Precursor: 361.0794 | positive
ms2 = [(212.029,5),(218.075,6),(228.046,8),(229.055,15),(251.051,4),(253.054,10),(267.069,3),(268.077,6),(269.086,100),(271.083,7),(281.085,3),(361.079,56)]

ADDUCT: [M+H]+
FORMULA: C16H16N4O2S2
FRAGMENTS: 269.086 C14H13N4S+; 253.054 C13H9N4S+; 229.055 C11H9N4S+
RDBE: 11
SMILES: O=S1(=O)CCCC1CNc1nc(-c2ccccn2)nc2sccc12
INSTRUMENT: Bruker timsTOF Pro 2
COLLISION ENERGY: 40 eV
CCS: 176.5
